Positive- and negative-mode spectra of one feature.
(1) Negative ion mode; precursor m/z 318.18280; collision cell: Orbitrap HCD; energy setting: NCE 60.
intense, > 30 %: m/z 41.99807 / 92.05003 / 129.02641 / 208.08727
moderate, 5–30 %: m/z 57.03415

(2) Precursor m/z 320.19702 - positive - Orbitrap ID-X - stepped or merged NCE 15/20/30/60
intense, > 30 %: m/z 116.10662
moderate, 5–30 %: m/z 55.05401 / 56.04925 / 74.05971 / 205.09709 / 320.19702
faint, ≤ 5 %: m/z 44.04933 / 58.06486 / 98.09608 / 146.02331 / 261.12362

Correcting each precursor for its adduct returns 319.1901 from 318.18280 as [M-H]-, 319.1897 from 320.19702 as [M+H]+.
{"formula": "C17H25N3O3", "fragments": "from the [M-H]- precursor, 92.05003 C6H6N-; 57.03415 C3H5O-; 41.99807 CNO-", "smiles": "c1ccc(NC(=O)N2CCOCC(C)C2)cc1C(=O)NCCC"}
